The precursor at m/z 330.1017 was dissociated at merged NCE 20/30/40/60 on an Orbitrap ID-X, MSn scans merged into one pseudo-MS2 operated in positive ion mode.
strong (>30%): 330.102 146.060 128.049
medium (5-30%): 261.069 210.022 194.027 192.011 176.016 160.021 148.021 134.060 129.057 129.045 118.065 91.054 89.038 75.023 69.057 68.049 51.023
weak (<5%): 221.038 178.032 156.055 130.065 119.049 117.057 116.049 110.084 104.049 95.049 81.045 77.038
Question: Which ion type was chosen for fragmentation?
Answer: [M+H]+
Question: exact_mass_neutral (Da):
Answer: 329.0946
Question: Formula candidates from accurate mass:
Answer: C7H16F5N5O2S (-0.2 ppm), C15H15N5O2S (-0.7 ppm), C15H21ClNO3P (-1.0 ppm), C13H9F2N9 (-1.4 ppm), C9H18Cl2FN7O (+3.1 ppm); 30 CHNOPSFCl formulas within 5 ppm
Question: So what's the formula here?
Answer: C15H15N5O2S
Question: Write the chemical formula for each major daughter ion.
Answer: 261.069 C13H13N2O2S+; 194.027 C9H8NO2S+; 192.011 C9H6NO2S+; 148.021 C8H6NS+; 129.057 C9H7N+; 128.049 C9H6N+; 69.057 C4H7N+; 68.049 C4H6N+
Question: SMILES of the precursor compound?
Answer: O=S(=O)(c1cccc2cccnc12)N1CCC(n2ccnn2)C1
